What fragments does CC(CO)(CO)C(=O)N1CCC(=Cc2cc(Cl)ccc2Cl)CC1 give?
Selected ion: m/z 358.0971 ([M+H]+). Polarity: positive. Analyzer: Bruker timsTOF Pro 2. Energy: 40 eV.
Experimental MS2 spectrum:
<x>71.0493 82.0654 158.9767 177.0475 178.0546 190.0552 196.9920 200.0034 213.0236 242.0502 340.0869</x>
<ab>0.17 0.09 0.18 0.13 0.19 0.10 0.11 0.55 0.17 1.00 0.22</ab>
